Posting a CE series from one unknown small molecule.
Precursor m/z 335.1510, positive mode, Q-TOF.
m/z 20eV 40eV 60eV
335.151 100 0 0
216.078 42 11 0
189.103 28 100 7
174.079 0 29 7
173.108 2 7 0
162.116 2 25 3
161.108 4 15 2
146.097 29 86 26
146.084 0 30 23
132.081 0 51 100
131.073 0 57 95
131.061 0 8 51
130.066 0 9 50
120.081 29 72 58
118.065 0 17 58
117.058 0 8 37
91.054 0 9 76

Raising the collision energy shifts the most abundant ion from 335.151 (C19H19N4O2+) to 132.081 (C9H10N+).
{"adduct": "[M+H]+", "fragments": "216.078 C11H10N3O2+, 189.103 C11H13N2O+, 174.079 C10H10N2O+, 162.116 C10H14N2+, 161.108 C10H13N2+, 146.097 C10H12N+, 146.084 C9H10N2+, 132.081 C9H10N+", "formula": "C19H18N4O2", "smiles": "CN1CCN(C(=O)C(=O)Nc2cccc(C#N)c2)Cc2ccccc21"}
